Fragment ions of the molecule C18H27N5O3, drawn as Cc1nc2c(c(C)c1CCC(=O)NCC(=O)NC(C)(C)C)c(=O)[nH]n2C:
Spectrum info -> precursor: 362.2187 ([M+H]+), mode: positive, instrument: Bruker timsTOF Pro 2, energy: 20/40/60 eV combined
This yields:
m/e & height & assignment \\
133.0893 & 0.023 &  \\
161.0833 & 0.038 &  \\
175.0744 & 0.031 &  \\
190.0986 & 1.000 & C10H12N3O+ \\
217.0851 & 0.021 &  \\
232.1090 & 0.172 & C12H14N3O2+ \\
261.1353 & 0.040 & C13H17N4O2+ \\
289.1306 & 0.076 & C14H17N4O3+ \\
306.1566 & 0.235 & C14H20N5O3+ \\
362.2195 & 0.589 & C18H28N5O3+ \\
